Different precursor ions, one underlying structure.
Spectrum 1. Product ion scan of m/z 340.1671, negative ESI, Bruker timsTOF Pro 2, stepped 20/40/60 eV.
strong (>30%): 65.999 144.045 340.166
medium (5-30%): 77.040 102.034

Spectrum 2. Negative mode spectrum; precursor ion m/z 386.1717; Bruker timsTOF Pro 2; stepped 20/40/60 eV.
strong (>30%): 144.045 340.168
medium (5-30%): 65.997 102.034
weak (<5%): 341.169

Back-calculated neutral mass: 341.1744 from 340.1671 as [M-H]-; 341.1735 from 386.1717 as [M+HCOO]-.
Question: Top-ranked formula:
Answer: C19H23N3O3
Question: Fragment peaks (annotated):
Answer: from the [M+HCOO]- precursor, 340.168 C19H22N3O3-; 144.045 C9H6NO-; 65.997 C3NO-
Question: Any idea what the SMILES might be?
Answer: CC(C)CN1CC(C(=O)NCc2ncc(-c3ccccc3)o2)CC1=O
